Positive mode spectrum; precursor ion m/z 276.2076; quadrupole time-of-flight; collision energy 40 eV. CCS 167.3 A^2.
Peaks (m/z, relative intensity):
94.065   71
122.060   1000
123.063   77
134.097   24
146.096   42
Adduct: [M+H]+
Neutral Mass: 275.1998
Candidate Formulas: C16H25N3O (+2.0 ppm), C13H26FN3O2 (-2.1 ppm), C14H30NO2P (-4.0 ppm), C15H30ClNO (-4.6 ppm), C9H22FN9 (+7.6 ppm)
Formula: C16H25N3O
Smiles: C(=O)(c1ccc(C)n1C)N1CCC(NCC2CC2)CC1
